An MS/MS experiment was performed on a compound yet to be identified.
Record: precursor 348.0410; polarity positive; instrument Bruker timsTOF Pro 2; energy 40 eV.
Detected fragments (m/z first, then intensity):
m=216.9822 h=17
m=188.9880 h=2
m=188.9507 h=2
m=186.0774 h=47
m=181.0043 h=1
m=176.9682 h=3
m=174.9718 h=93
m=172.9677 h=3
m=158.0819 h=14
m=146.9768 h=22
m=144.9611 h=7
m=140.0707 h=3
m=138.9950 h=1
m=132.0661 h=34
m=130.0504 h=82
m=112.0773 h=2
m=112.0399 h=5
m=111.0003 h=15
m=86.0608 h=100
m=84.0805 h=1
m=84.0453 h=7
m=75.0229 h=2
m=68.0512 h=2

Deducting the [M+H]+ adduct from the precursor gives 348.0410 - 1.0073 = 347.0337 Da.
Accurate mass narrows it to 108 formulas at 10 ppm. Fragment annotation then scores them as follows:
C10H16ClFNO7P +0.1 ppm, 94%
C9H16F2N3O3PS2 -0.4 ppm, 95%
C12H14ClN3O5S -1.6 ppm, 92%
C14H15Cl2NO5 +2.9 ppm, 98%
C13H15ClNO6P +3.4 ppm, 98%
Rather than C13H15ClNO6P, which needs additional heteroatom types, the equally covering C14H15Cl2NO5 is selected (+2.9 ppm, RDBE 7).
Observed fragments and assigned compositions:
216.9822 C9H7Cl2O2+, loss of C5H9NO3
186.0774 C8H12NO4+, loss of C6H4Cl2O
174.9718 C7H5Cl2O+, loss of C7H11NO4
158.0819 C7H12NO3+, loss of C7H4Cl2O2
146.9768 C6H5Cl2+, loss of C8H11NO5
132.0661 C5H10NO3+, loss of C9H6Cl2O2
130.0504 C5H8NO3+, loss of C9H8Cl2O2
111.0003 C6H4Cl+, loss of C8H12ClNO5
86.0608 C4H8NO+, loss of C10H8Cl2O4
For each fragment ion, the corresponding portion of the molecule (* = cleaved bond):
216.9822 *C(=O)CCOc1cccc(Cl)c1Cl
186.0774 *CCC(=O)N1CCOC(C(=O)O)C1
174.9718 *COc1cccc(Cl)c1Cl
158.0819 *OCCC(=O)N1CCOC(*)C1
It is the C14H15Cl2NO5 compound drawn as O=C(O)C1CN(C(=O)CCOc2cccc(Cl)c2Cl)CCO1.
